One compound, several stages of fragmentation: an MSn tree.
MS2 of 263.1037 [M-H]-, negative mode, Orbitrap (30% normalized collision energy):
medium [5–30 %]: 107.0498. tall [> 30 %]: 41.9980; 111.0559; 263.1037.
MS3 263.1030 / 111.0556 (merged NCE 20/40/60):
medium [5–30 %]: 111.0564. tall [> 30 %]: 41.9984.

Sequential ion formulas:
C13H15N2O4-, minus C8H8O3 gives C5H7N2O-
- Deduce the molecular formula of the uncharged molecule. C13H16N2O4
- Molecular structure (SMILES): O=C(O)C1CN(C(=O)OCc2ccccc2)CCN1
